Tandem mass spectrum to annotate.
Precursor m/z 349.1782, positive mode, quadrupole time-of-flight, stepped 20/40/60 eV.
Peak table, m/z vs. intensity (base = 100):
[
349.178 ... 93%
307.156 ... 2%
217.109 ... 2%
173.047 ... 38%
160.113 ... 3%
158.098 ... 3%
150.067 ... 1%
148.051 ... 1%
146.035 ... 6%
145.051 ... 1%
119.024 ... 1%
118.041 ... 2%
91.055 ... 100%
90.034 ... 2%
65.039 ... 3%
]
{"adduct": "[M+H]+", "precursor_ion": "C19H21N6O+", "fragments": "173.047 C8H5N4O+; 160.113 C11H14N+; 91.055 C7H7+; 65.039 C5H5+", "diagnostic_ions": "91.055 = benzyl/tropylium", "formula": "C19H20N6O", "rdbe": "13", "groups": "amide, tertiary amine, benzene ring, pyridine, pyrrolidine", "smiles": "N1(Cc2ccccc2)CCC(NC(=O)c2cccnc2-n2cncn2)C1"}
